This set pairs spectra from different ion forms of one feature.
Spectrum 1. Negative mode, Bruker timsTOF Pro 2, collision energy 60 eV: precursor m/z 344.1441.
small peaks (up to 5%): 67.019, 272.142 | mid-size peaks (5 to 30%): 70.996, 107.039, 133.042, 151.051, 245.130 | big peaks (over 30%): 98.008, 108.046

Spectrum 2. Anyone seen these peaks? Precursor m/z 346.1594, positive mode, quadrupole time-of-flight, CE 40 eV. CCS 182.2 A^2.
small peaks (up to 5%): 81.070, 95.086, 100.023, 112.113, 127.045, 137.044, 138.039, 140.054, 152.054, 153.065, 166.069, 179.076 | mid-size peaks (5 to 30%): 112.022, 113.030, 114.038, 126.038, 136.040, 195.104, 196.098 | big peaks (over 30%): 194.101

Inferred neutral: 345.1514 from 344.1441 as [M-H]-; 345.1521 from 346.1594 as [M+H]+
Neutral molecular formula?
C18H23N3O2S
Main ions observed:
from the [M+H]+ precursor, 194.101 C11H16NS+; 136.040 C7H6NO2+; 126.038 C6H8NS+; 113.030 C5H7NS+; 112.022 C5H6NS+
Any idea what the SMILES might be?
Cc1csc(C2(NC(=O)c3c[nH]c(C)cc3=O)CCCCCC2)n1
Name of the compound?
6-methyl-N-[1-(4-methyl-1,3-thiazol-2-yl)cycloheptyl]-4-oxo-1,4-dihydropyridine-3-carboxamide
